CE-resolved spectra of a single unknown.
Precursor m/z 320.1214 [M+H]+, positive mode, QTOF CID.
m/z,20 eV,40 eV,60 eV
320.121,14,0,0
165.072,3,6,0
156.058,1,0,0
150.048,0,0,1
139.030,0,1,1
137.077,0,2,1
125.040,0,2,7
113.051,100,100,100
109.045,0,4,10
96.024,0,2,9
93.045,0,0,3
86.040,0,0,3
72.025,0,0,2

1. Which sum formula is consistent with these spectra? C16H15F2N3O2
2. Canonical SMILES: O=C(Nc1ccncc1F)NC1CCCOc2cc(F)ccc21
